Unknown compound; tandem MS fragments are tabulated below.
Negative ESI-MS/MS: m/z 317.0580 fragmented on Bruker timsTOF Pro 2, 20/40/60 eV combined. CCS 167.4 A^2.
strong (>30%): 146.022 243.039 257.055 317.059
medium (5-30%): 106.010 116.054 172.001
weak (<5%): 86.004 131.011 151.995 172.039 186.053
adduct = [M-H]-
formula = C13H13F3N2O2S
smiles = Fc1cc(NC(=O)C(=O)N2CCSC(C)C2)cc(F)c1F
name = 2-(2-methylthiomorpholin-4-yl)-2-oxo-N-(3,4,5-trifluorophenyl)acetamide
